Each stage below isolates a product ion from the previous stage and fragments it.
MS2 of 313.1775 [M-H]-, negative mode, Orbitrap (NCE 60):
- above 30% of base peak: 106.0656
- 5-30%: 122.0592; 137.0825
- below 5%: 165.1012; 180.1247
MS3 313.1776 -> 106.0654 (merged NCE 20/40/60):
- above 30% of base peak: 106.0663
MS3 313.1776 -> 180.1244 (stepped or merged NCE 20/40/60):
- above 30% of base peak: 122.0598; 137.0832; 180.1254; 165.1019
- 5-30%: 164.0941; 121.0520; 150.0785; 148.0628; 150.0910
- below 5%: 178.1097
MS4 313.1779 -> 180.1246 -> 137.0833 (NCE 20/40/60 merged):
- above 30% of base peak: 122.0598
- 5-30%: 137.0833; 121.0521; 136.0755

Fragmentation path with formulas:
C16H21N6O- -(C9H13N5O)-> C7H8N-
C16H21N6O- -(C8H7NO)-> C8H14N5- -(C2H5N)-> C6H9N4-
Formula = C16H22N6O
Smiles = O=C(Nc1ccccc1C)Nc1cnc(N(C)C)nc1N(C)C
